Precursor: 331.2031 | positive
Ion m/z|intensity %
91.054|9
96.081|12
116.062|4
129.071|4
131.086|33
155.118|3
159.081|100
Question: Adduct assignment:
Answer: [M+H]+
Question: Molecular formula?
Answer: C19H26N2O3
Question: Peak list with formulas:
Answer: 159.081 C11H11O+; 131.086 C10H11+; 116.062 C9H8+; 96.081 C6H10N+; 91.054 C7H7+
Question: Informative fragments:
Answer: 91.054 = benzyl/tropylium
Question: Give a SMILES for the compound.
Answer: CNC(=O)CC1(O)CCCN(C(=O)c2ccc(C)c3c2CCC3)C1
Question: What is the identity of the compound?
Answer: 2-[3-hydroxy-1-(7-methyl-2,3-dihydro-1H-indene-4-carbonyl)piperidin-3-yl]-N-methylacetamide
Question: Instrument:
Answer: Bruker timsTOF Pro 2
Question: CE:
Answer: 40 eV
Question: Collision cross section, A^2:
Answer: 179.5
